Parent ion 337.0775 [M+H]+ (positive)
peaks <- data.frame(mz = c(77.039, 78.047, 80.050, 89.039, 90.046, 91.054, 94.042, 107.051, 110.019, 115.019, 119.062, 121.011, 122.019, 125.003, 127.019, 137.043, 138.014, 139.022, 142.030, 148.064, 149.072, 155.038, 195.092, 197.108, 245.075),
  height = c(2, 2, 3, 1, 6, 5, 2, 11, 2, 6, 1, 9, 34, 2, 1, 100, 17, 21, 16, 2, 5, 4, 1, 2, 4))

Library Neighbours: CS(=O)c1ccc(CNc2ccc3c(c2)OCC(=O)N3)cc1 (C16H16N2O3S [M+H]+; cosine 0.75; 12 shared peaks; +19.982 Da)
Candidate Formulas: C16H17ClN2O2S (+0.9 ppm), C13H21Cl2F3S (+2.7 ppm), C10H12F3N6O2P (-2.7 ppm), C9H20Cl2FN4O2P (+5.1 ppm), C9H18ClFN2O8 (-10.0 ppm); 108 CHNOPSFCl formulas within 10 ppm
Formula: C16H17ClN2O2S
Fragments: 142.030 C9H4NO+; 139.022 C7H7OS+; 137.043 C8H9S+; 122.019 C7H6S+; 121.011 C7H5S+
Smiles: CC(=O)Nc1cc(NCc2ccc(S(C)=O)cc2)ccc1Cl
Instrument: Bruker timsTOF Pro 2
Collision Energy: 60 eV
Ccs: 169.6
